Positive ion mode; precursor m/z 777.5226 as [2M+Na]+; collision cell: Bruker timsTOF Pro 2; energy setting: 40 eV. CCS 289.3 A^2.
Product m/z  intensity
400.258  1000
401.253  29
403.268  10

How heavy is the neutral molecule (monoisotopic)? 377.2678
Formula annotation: C21H35N3O3
Identify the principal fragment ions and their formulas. 400.258 C21H35N3NaO3+
